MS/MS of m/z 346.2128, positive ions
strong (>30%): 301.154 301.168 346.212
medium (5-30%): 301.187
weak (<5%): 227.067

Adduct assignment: [M+NH4]+. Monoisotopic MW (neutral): 328.1787. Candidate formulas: C19H24N2O3 (+0.9 ppm), C16H25FN2O4 (-2.6 ppm), C13H25N6O2P (+4.0 ppm); 37 CHNOPSFCl formulas within 10 ppm. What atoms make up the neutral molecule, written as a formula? C19H24N2O3. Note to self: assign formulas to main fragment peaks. 301.154 C17H21N2O3+. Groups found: amide; tertiary amine; benzene ring; morpholine; furan. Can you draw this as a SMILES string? CCc1ccc2occ(C(=O)N3CC(CN4CCOCC4)C3)c2c1. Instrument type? Bruker timsTOF Pro 2. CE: 20 eV. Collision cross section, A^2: 191.9.
